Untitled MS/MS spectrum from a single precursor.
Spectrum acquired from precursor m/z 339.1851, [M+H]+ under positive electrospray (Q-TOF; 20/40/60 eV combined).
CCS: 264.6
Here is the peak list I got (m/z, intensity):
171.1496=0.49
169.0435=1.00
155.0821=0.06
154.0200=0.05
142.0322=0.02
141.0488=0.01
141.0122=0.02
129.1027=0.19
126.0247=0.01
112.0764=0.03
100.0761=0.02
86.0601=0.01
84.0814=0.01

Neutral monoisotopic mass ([M+H]+): 339.1851 - 1.0073 = 338.1778 Da
Only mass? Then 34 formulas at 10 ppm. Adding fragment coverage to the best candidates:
C16H26N4O2S +0.5 ppm, 100%
C15H28ClFN2O3 +1.7 ppm, 94%
C13H27FN4O3S -2.9 ppm, 45%
C14H31N2O3PS -4.4 ppm, 45%
C9H23FN10OS +5.1 ppm, 97%
Formula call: C16H26N4O2S | +0.5 ppm | RDBE 6
Breaking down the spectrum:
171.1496 C9H19N2O+, loss of C7H8N2OS
169.0435 C7H9N2OS+, loss of C9H18N2O
155.0821 C7H11N2O2+, loss of C9H16N2S
154.0200 C6H6N2OS+, loss of C10H21N2O
129.1027 C6H13N2O+, loss of C10H14N2OS
Substructure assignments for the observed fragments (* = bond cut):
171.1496 *N1CC(N2CCOCC2)CC1C
169.0435 *C(=O)Nc1nc(CC)c(C)s1
129.1027 *NC(=O)N1CC(*)CC1C
Result: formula C16H26N4O2S, SMILES CCc1nc(NC(=O)N2CC(N3CCOCC3)CC2C)sc1C
